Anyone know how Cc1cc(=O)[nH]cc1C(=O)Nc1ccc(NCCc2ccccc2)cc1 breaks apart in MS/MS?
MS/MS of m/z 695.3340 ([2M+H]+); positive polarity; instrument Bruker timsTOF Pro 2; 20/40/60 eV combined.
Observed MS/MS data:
103.054 22 C8H7+
105.064 21
105.071 158 C8H9+
244.111 41
348.171 999 C21H22N3O2+
Collision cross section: 271.4
